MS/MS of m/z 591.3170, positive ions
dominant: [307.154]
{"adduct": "[2M+Na]+", "formula": "C16H20N4O", "fragments": "307.154 C16H20N4NaO+", "instrument": "Bruker timsTOF Pro 2", "collision_energy": "20/40/60 eV combined", "ccs": "250.1"}
